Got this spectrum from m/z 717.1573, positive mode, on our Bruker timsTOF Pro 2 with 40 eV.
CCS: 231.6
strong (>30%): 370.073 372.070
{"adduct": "[2M+Na]+", "formula": "C17H15ClFN3O2", "rdbe": "11"}
